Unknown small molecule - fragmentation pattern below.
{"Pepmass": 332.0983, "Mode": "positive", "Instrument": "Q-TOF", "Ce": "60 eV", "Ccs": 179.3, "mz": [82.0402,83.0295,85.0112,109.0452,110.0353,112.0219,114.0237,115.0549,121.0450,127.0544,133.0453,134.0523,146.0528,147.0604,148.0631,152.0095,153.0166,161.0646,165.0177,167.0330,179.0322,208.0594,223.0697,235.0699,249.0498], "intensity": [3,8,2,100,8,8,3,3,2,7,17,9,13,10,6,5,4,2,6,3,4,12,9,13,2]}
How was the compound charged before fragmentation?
[M+H]+
What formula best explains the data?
C15H14FN5OS
Resolved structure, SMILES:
Cc1nc(NC(=O)Cn2cncn2)sc1Cc1cccc(F)c1
